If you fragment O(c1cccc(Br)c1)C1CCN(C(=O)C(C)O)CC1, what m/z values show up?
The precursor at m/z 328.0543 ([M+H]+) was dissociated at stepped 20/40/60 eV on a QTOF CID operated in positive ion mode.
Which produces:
{"moz": [328.055, 282.048, 256.034, 254.018, 156.102, 138.091, 131.048, 110.097, 102.055, 96.081, 84.081, 82.065, 69.057, 68.050], "height": [94, 16, 12, 3, 51, 3, 4, 30, 6, 14, 100, 29, 3, 3]}
CCS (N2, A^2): 172.8
